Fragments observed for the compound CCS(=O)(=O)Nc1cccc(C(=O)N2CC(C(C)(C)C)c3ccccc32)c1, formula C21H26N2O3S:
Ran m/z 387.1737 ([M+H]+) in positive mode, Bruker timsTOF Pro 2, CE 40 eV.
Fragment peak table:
Product m/z	91.0430	92.0502	108.0452	119.0373	120.0450	160.1127	184.0438	212.0382	236.0949	237.1028	278.1547	293.1653	294.1724	387.1757
abundance	2	3	3	9	13	4	6	100	3	5	16	60	32	16
assignment	C6H5N+	C6H6N+	-	C7H5NO+	C7H6NO+	C11H14N+	C8H10NO2S+	C9H10NO3S+	C15H12N2O+	C15H13N2O+	C19H20NO+	C19H21N2O+	C19H22N2O+	C21H27N2O3S+
CCS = 191.9
